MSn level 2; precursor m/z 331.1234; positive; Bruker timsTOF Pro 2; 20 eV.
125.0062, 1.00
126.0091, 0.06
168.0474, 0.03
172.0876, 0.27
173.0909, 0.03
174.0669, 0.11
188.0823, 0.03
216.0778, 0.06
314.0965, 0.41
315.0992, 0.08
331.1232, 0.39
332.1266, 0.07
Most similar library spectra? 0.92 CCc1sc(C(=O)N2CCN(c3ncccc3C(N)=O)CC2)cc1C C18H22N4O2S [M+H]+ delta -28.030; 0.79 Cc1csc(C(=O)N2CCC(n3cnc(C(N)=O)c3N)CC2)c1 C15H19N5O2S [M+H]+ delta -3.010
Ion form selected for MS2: [M+H]+
Predicted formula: C16H18N4O2S
Write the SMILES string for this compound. Cc1ccsc1C(=O)N1CCN(c2ncccc2C(N)=O)CC1
